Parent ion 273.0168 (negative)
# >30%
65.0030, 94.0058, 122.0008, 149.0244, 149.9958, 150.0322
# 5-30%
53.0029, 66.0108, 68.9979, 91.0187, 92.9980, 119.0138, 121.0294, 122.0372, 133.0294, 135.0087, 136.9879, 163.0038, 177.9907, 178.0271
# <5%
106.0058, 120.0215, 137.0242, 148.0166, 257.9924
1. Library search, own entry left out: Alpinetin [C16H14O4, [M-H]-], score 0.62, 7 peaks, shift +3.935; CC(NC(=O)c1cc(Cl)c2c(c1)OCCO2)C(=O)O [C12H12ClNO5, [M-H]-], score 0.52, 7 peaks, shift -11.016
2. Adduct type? [M-H]-
3. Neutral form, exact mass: 274.0244
4. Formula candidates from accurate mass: C11H11ClO6 (-1.2 ppm), C7H7ClF4N4O (-1.4 ppm), C7H9F3N2O4S (+2.1 ppm); 28 CHNOPSFCl formulas within 5 ppm
5. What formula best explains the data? C11H11ClO6
6. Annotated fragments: 149.9958 C7H2O4-, 122.0008 C6H2O3-, 65.0030 C4HO-
7. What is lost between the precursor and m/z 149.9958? C4H8ClO2
8. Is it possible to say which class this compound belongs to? Benzoic acids and derivatives
9. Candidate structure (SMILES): COc1c(O)c(Cl)c2c(c1O)C(=O)OC(C)C2O
10. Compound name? 5-chloro-4,6,8-trihydroxy-7-methoxy-3-methyl-3,4-dihydroisochromen-1-one
11. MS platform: Orbitrap ID-X
12. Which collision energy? 60% (normalized)
